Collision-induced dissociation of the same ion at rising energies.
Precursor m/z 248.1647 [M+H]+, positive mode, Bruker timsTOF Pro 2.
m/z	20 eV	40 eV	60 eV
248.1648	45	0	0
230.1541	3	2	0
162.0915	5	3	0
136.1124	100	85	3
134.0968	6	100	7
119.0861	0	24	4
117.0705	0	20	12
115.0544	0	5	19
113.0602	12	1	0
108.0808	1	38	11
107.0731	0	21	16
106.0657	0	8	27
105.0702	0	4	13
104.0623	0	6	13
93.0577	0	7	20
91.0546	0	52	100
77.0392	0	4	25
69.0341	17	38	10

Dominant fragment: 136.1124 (C9H14N+) at low energy, 91.0546 (C7H7+) at high energy.
Label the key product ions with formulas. 136.1124 C9H14N+; 134.0968 C9H12N+; 119.0861 C9H11+; 117.0705 C9H9+; 115.0544 C9H7+; 113.0602 C6H9O2+; 108.0808 C7H10N+; 107.0731 C7H9N+
Which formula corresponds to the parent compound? C15H21NO2
Report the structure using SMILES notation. CCc1cc(NC(=O)CC2CCOC2)ccc1C
